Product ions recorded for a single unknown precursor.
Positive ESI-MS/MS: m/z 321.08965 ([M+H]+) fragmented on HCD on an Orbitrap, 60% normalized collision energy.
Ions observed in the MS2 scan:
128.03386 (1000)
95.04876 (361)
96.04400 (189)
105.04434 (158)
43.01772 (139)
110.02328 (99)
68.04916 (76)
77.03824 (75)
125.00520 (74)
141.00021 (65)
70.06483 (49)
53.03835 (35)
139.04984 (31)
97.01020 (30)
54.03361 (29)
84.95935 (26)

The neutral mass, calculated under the [M+H]+ assumption, is 321.08965 - 1.0073 = 320.0824 Da.
We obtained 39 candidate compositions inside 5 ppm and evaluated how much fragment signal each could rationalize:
C9H17N6O3PS +1.0 ppm, 99%
C12H14F2N2O6 +1.2 ppm, 92%
C15H16N2O4S -2.2 ppm, 99%
C15H13FN2O5 +4.8 ppm, 92%
Coverage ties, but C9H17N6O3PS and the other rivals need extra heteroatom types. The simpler C15H16N2O4S is right (-2.2 ppm; RDBE 9).
Fragment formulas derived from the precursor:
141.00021 C6H5O2S+, loss of C9H12N2O2
125.00520 C6H5OS+, loss of C9H12N2O3
110.02328 C5H4NO2+, loss of C10H13NO2S
105.04434 C6H5N2+, loss of C9H12O4S
96.04400 C5H6NO+, loss of C10H11NO3S
77.03824 C6H5+, loss of C9H12N2O4S; phenyl
68.04916 C4H6N+, loss of C11H11NO4S
Structure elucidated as Cc1cc(C(=O)N2CCC(S(=O)(=O)c3ccccc3)C2)no1; its formula is C15H16N2O4S.
Spatial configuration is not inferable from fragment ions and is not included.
